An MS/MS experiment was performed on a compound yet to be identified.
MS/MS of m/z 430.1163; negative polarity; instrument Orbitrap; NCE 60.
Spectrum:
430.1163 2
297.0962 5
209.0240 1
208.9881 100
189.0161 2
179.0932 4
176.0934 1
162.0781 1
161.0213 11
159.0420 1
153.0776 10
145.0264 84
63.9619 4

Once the [M-H]- adduct is accounted for, M = 430.1163 + 1.0073 = 431.1236 Da.
Formula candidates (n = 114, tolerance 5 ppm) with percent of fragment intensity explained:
C17H20F3N5O3S -0.7 ppm, 100%
C12H26N5O8PS -0.9 ppm, 100%
C11H21F3N9O2PS +1.7 ppm, 100%
No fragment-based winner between C17H20F3N5O3S and C12H26N5O8PS; C17H20F3N5O3S is assigned (-0.7 ppm, RDBE 9).
Formulas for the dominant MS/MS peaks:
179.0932 C8H11N4O-, loss of C9H8F3NO2S
145.0264 C7H4F3-, loss of C10H15N5O3S
63.9619 O2S-, loss of C17H19F3N5O
Cleavage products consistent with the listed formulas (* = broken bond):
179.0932 *Nc1cnc(N2CCOCC2)nc1*
145.0264 *c1cccc(C(F)(F)F)c1
Solution: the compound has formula C17H20F3N5O3S and SMILES CN(C)c1nc(N2CCOCC2)ncc1NS(=O)(=O)c1cccc(C(F)(F)F)c1.
